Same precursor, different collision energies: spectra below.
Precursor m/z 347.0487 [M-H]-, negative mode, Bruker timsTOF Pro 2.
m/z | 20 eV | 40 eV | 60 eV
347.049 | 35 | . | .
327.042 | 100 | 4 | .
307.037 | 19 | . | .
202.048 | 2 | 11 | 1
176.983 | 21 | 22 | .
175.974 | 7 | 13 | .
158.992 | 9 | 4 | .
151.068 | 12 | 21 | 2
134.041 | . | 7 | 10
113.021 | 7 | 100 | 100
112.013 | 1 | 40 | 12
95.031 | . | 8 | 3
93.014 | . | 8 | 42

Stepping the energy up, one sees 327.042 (C14H10F3N2O2S-) lose its lead to 113.021 (C6H3F2-).
Which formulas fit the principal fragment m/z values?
327.042 C14H10F3N2O2S-; 307.037 C14H9F2N2O2S-; 176.983 C6H3F2O2S-; 151.068 C8H8FN2-; 134.041 C8H5FN-; 113.021 C6H3F2-; 112.013 C6H2F2-; 93.014 C6H2F-
Assigned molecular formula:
C14H12F4N2O2S
Elucidated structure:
NC(CNS(=O)(=O)c1cccc(F)c1F)c1ccc(F)cc1F
What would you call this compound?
N-[2-amino-2-(2,4-difluorophenyl)ethyl]-2,3-difluorobenzene-1-sulfonamide
